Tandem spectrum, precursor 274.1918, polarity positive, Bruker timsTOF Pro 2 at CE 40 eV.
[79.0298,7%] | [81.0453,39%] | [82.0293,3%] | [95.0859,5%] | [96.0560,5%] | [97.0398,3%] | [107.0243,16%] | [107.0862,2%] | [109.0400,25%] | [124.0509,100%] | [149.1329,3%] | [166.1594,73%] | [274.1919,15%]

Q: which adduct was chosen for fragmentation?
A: [M+H]+
Q: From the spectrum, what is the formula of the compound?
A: C16H23N3O
Q: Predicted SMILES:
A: O=C(NC1CCC2(CCCCC2)CC1)c1ccnnc1
Q: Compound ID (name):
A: N-{spiro[5.5]undecan-3-yl}pyridazine-4-carboxamide
